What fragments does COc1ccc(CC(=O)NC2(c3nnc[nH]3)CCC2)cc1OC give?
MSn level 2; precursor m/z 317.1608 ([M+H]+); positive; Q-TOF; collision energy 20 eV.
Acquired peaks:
above 30% of base peak: 122.0720,139.0983 | 5-30%: 151.0759,317.1608 | below 5%: 196.0972,272.1401
